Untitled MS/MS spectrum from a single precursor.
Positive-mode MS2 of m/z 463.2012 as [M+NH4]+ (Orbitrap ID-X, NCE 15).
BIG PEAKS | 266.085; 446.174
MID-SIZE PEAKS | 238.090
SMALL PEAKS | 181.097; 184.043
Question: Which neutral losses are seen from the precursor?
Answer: H3N (ammonia from the adduct) to 446.174
Question: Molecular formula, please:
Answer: C22H27N3O5S
Question: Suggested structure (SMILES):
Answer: c1cc(S(=O)(=O)N2CCC(C(=O)Nc3ccc(NC(=O)OCC)cc3)CC2)ccc1C
